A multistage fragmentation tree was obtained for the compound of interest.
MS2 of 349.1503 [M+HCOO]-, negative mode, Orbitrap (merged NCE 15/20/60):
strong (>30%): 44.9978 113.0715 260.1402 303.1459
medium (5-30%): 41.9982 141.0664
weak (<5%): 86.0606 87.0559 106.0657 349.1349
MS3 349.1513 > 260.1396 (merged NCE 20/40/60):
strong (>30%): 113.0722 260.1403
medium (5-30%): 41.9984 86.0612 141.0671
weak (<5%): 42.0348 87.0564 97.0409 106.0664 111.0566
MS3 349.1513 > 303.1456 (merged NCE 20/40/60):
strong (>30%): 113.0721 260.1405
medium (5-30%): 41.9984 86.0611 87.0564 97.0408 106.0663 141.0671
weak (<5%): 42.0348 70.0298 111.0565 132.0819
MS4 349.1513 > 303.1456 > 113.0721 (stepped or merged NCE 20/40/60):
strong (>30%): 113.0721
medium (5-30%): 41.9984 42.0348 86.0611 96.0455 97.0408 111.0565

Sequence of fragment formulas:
C16H21N4O5- -(C2H3NO3)-> C14H18N3O2-
C16H21N4O5- -(CH2O2)-> C15H19N4O3- -(C10H10N2O2)-> C5H9N2O-
Proposed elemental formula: C15H20N4O3. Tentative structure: Cc1ccc(N2CCC(NC(=O)C(C)NC(N)=O)C2=O)cc1.
